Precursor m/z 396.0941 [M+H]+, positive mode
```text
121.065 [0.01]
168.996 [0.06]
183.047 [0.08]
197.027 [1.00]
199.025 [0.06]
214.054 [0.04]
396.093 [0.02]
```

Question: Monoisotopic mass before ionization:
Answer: 395.0861
Question: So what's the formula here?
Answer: C18H21NO5S2
Question: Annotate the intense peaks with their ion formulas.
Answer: 197.027 C9H9O3S+; 183.047 C9H11O2S+; 168.996 C7H5O3S+
Question: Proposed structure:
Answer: CCS(=O)(=O)c1ccccc1C(=O)NC(C)c1ccc(S(C)(=O)=O)cc1
Question: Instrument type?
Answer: Bruker timsTOF Pro 2
Question: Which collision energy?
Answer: 20 eV
Question: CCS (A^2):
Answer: 188.9
